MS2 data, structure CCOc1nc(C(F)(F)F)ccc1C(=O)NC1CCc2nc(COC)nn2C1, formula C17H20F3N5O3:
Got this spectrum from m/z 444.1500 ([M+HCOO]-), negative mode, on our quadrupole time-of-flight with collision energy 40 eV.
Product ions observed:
126.0148:15 146.0221:36[C6H3F3N-] 150.0383:2 160.0365:5 162.0172:100[C6H3F3NO-] 164.0826:17[C8H10N3O-] 170.0419:7[C8H6F2NO-] 175.0266:3 190.0480:9[C8H7F3NO-] 207.0889:29[C9H11N4O2-] 370.1130:77[C15H15F3N5O3-] 371.1121:6 398.1475:10[C17H19F3N5O3-]
CCS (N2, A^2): 206.6
